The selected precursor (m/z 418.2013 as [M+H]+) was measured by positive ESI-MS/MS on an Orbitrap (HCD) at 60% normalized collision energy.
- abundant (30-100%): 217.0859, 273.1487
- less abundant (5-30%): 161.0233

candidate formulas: C26H27NO4 (0.0 ppm), C24H29F2NOS (+0.6 ppm), C16H25F2N7O4 (+1.0 ppm), C14H27F4N7OS (+1.5 ppm), C17H26F3N7S (+4.3 ppm); 53 CHNOPSFCl formulas within 5 ppm
formula: C26H27NO4
fragments: 273.1487 C17H21O3+, 217.0859 C13H13O3+
rdbe: 14
groups: ketone, benzene ring, pyridine
smiles: CC1(C)CC(=O)C2=C(C1)OC1=C(C(=O)CC(C)(C)C1)C2c1cc2ccccc2[nH]c1=O
name: 3,3,6,6-tetramethyl-9-(2-oxo-1,2-dihydro-3-quinolinyl)-3,4,5,6,7,9-hexahydro-1H-xanthene-1,8(2H)-dione
